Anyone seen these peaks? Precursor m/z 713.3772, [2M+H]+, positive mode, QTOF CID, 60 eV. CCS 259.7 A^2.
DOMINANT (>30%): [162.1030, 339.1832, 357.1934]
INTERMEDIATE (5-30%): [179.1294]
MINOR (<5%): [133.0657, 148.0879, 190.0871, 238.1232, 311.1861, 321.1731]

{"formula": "C19H24N4O3", "fragments": "357.1934 C19H25N4O3+, 339.1832 C19H23N4O2+, 162.1030 C9H12N3+", "smiles": "Cn1cnnc1C1CC(O)C(CNC(=O)C2(Oc3ccccc3)CC2)C1"}
